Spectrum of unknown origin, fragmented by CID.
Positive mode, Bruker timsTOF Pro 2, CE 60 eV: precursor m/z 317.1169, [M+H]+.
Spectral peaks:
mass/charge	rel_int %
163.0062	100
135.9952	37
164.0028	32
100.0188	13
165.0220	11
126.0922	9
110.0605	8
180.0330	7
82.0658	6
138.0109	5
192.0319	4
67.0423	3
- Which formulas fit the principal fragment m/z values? 180.0330 C8H7ClN3+, 165.0220 C8H6ClN2+, 163.0062 C8H4ClN2+, 126.0922 C7H12NO+, 110.0605 C6H8NO+
- What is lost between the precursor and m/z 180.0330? C8H11NO
- Based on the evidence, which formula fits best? C16H17ClN4O
- Substructure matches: aniline nitrogen; benzene ring; aryl chloride
- Inferred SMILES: CCc1noc(CC)c1CNc1cnc2cc(Cl)ccc2n1
